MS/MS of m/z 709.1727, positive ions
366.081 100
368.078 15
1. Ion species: [2M+Na]+
2. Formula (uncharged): C15H21NO4S2
3. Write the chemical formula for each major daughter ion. 366.081 C15H21NNaO4S2+
4. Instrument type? Bruker timsTOF Pro 2
5. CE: 40 eV
6. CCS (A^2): 286.8
